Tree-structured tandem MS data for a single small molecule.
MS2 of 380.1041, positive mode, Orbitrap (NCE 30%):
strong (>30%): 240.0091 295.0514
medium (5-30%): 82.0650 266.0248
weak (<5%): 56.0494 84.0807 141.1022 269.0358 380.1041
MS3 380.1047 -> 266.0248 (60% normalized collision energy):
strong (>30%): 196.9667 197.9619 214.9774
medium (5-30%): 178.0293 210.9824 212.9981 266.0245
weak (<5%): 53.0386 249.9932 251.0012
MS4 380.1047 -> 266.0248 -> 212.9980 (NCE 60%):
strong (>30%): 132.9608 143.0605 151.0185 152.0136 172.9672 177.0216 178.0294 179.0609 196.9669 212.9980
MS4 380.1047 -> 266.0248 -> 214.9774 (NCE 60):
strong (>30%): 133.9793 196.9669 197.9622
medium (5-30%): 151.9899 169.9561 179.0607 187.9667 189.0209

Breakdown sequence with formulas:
C17H20Cl2N5O+ -(C5H10N2O)-> C12H10Cl2N3+ -(C3H3N)-> C9H7Cl2N2+
ADDUCT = [M+H]+
FORMULA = C17H19Cl2N5O
SMILES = O=C(CN1CCN(c2cnc3cc(Cl)c(Cl)cc3n2)CC1)NC1CC1
